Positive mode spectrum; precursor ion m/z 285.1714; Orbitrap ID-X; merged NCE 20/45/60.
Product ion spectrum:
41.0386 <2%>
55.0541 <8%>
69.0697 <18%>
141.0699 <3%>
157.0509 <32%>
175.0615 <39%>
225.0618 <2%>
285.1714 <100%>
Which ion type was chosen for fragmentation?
[M+H]+
Neutral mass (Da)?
284.1637
Annotated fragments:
175.0615 C8H7N4O+; 157.0509 C8H5N4+; 69.0697 C5H9+
What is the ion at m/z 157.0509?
C8H5N4+
Determine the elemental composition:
C16H20N4O
Substructures:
alcohol, nitrile, pyrimidine
Top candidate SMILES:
N#Cc1ncc2cc(CO)n(CCC3CCCCC3)c2n1
